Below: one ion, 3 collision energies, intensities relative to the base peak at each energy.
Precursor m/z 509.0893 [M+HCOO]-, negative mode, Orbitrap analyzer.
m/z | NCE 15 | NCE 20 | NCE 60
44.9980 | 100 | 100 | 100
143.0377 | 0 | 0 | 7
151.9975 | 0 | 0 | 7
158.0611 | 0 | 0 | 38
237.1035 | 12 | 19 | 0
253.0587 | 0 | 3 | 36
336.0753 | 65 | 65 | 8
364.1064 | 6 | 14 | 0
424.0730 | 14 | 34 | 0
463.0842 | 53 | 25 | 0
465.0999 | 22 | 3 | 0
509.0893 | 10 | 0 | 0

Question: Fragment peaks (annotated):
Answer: 465.0999 C21H17F4N4O2S-; 463.0842 C21H15F4N4O2S-; 158.0611 C10H8NO-
Question: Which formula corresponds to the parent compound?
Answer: C21H16F4N4O2S
Question: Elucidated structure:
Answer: CC1(C)C(=O)N(c2ccc(C#N)c(C(F)(F)F)c2)C(=S)N1c1ccc(C(=O)NC)c(F)c1
Question: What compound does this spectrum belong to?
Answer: Enzalutamide
